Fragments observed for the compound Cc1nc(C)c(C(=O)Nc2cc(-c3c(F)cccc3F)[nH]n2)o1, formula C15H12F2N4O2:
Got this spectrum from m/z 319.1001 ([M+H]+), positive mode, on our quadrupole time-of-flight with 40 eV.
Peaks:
98.061  100 (C5H8NO+)
222.048  91 (C10H6F2N3O+)
96.045  25
154.046  12
194.053  10 (C9H6F2N3+)
68.050  9 (C4H6N+)
175.031  7
181.021  7
Collision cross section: 172.4
